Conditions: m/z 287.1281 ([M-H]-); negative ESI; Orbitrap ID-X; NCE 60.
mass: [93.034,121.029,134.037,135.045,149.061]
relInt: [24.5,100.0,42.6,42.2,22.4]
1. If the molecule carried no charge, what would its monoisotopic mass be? 288.1362
2. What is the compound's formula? C17H20O4
3. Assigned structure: COc1ccc(CCC(O)c2cccc(O)c2)cc1OC
4. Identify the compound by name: (R)-3-(3-(3,4-DIMETHOXYPHENYL)-1-HYDROXYPROPYL)PHENOL
